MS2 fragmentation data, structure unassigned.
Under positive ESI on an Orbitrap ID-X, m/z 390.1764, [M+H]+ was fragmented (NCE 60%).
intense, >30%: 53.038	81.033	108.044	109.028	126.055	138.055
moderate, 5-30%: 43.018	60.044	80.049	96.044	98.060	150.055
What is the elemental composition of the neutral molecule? C17H27NO9. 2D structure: CC(=O)NC1C(OC(C)C)OC(COC(C)=O)C(OC(C)=O)C1OC(C)=O.
